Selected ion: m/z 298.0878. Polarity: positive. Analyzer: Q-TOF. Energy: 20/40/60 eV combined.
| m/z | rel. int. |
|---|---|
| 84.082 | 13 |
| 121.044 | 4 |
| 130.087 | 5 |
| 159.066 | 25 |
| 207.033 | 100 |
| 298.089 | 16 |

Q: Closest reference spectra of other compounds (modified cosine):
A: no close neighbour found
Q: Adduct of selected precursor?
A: [M+Na]+
Q: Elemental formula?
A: C15H17NO2S
Q: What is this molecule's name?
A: 2-ethoxy-6-(phenylmethanesulfinylmethyl)pyridine
Q: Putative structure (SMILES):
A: CCOc1cccc(CS(=O)Cc2ccccc2)n1
